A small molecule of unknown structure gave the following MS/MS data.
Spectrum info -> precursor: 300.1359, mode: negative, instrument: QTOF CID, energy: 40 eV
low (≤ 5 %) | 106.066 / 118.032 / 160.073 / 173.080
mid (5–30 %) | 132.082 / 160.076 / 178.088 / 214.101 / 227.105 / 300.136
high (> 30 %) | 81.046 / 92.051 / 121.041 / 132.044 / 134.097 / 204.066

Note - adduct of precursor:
[M-H]-
How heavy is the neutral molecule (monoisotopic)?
301.1426
Molecular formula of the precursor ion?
C16H18N3O3-
Fragment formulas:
204.066 C11H10NO3-, 134.097 C9H12N-, 132.044 C8H6NO-, 121.041 C6H5N2O-, 81.046 C4H5N2-
Formula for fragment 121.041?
C6H5N2O-
Anyone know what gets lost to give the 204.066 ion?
C5H8N2
State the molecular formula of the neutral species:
C16H19N3O3
Note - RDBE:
9
Key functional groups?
carboxylic acid, amide, benzene ring, pyrazole
Best-matching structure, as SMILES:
Cc1cnn(CC(=O)Nc2ccc(CC(C)C(=O)O)cc2)c1
